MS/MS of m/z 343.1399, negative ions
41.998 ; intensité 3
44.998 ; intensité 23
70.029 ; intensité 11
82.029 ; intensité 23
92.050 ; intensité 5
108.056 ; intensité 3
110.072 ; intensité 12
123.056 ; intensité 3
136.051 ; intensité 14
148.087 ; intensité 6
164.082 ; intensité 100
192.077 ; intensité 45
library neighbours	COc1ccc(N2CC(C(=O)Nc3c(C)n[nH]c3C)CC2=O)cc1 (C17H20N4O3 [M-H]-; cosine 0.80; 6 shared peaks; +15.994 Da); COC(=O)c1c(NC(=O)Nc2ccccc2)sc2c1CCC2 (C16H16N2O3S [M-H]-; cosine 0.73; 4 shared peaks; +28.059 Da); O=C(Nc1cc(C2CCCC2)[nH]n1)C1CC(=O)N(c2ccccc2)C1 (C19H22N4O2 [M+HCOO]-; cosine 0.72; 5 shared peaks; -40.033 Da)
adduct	[M+HCOO]-
candidate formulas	C15H22O6 (+0.2 ppm), C9H15FN10O (+0.9 ppm), C13H24F2O3S (+0.9 ppm), C9H23FN6S2 (+2.5 ppm), C16H18N4O2 (-4.3 ppm); 16 CHNOPSFCl formulas within 5 ppm
formula	C16H18N4O2
diagnostic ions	41.998 = cyanate
smiles	Cc1n[nH]c(C)c1NC(=O)C1CC(=O)N(c2ccccc2)C1
instrument	Orbitrap ID-X
collision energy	NCE 60%
